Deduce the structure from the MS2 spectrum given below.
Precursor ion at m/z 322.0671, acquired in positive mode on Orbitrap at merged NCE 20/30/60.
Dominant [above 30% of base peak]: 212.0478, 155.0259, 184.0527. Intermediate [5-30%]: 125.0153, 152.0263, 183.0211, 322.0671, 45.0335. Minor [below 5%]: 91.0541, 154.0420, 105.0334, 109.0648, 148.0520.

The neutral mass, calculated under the [M+H]+ assumption, is 322.0671 - 1.0073 = 321.0598 Da.
38 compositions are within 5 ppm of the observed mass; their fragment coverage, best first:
C11H13F2N3O4S +1.1 ppm, 100%
C16H16ClNO2S +2.5 ppm, 100%
C11H16NO8P -4.8 ppm, 100%
No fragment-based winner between C16H16ClNO2S and C11H16NO8P; C16H16ClNO2S is assigned (+2.5 ppm, RDBE 9).
Assigned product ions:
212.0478 C10H11ClNO2+, loss of C6H6S
184.0527 C9H11ClNO+, loss of C7H6OS
183.0211 C9H8ClO2+, loss of C7H9NS
155.0259 C8H8ClO+, loss of C8H9NOS
152.0263 C8H7ClN+, loss of C8H10O2S
125.0153 C7H6Cl+, loss of C9H11NO2S; chlorobenzyl
45.0335 C2H5O+, loss of C14H12ClNOS
Substructures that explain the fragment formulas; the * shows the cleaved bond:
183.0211 *C(C(=O)OC)c1ccccc1Cl
155.0259 *C(=O)C(*)c1ccccc1Cl
125.0153 *C(*)c1ccccc1Cl
Answer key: clopidogrel (C16H16ClNO2S); SMILES c1(C(C(=O)OC)N2CCc3sccc3C2)ccccc1Cl
What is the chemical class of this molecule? Amino acids, peptides, and analogues
